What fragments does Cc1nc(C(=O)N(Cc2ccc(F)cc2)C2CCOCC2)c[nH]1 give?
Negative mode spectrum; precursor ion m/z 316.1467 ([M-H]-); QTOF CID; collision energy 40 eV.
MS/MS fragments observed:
# Intense
81.047; 108.034; 215.063 [C12H8FN2O-]; 232.090 [C12H11FN3O-]; 316.147 [C17H19FN3O2-]
# Moderate
80.039; 109.042; 189.083; 203.062; 213.070; 216.071 [C12H9FN2O-]; 230.074 [C12H9FN3O-]; 231.082
# Faint
95.031 [C6H4F-]; 122.041 [C7H5FN-]; 176.084; 190.098 [C10H12N3O-]; 193.099 [C10H13N2O2-]; 214.079 [C12H9FN3-]
CCS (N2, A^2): 178.1
